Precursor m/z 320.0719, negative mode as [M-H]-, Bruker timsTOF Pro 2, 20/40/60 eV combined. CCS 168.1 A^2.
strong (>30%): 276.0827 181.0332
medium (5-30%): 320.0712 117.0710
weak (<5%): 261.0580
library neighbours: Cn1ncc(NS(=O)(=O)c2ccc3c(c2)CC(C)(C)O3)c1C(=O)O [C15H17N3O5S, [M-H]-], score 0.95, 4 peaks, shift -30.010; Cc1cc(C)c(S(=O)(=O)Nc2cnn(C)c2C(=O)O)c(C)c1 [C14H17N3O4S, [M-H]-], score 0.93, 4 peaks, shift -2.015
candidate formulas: C9H18F3N3O2S2 (-0.2 ppm), C11H22ClF2NOS2 (-2.4 ppm), C14H15N3O4S (+2.6 ppm); 72 CHNOPSFCl formulas within 10 ppm
formula: C14H15N3O4S
fragments: 276.0827 C13H14N3O2S-, 181.0332 C9H9O2S-, 117.0710 C9H9-
neutral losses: CO2 (carbon dioxide) to 276.0827
groups: carboxylic acid; sulfonamide; benzene ring; pyrazole
name: 4-(2,3-dihydro-1H-indene-5-sulfonamido)-1-methyl-1H-pyrazole-5-carboxylic acid
smiles: Cn1ncc(NS(=O)(=O)c2ccc3c(c2)CCC3)c1C(=O)O
